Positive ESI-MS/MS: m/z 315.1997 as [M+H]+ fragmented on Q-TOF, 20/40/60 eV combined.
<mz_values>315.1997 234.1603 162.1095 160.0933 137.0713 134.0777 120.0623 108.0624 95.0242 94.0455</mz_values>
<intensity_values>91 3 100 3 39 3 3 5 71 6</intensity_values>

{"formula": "C15H24F2N4O", "smiles": "CC(C)n1ccc(C(=O)NCC2CCN(CC(F)F)CC2)n1"}
